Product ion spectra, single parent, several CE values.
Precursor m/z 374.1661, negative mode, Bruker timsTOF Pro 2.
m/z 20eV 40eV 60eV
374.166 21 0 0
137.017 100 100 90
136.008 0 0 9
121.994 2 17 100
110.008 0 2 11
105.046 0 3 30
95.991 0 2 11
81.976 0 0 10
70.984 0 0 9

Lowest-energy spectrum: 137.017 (C6H5N2S-) on top. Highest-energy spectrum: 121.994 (C5H2N2S-) on top.
{"adduct": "[M-H]-", "fragments": "137.017 C6H5N2S-, 121.994 C5H2N2S-, 105.046 C6H5N2-", "formula": "C18H25N5O2S", "smiles": "Cc1cn2cc(C(=O)NC3CC4CCC(C3)N4CC(=O)N(C)C)sc2n1"}
